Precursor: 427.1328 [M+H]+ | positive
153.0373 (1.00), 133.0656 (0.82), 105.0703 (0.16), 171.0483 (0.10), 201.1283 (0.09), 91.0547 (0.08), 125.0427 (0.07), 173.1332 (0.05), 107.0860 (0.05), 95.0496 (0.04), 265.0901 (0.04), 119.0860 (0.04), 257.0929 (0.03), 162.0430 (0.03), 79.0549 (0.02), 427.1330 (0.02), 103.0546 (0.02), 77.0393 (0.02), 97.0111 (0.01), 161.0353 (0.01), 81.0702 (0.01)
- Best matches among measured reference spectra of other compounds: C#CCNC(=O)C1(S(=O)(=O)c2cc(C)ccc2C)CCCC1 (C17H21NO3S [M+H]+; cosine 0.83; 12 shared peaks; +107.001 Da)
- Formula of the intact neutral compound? C22H22N2O5S
- List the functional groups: sulfone; benzene ring
- Structure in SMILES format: Cc1ccc(S(=O)(=O)C2(c3nc(-c4ccc5c(c4)OCO5)no3)CCCC2)cc1C
- MS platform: Bruker timsTOF Pro 2
- Energy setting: 20/40/60 eV combined
- Collision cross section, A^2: 201.2
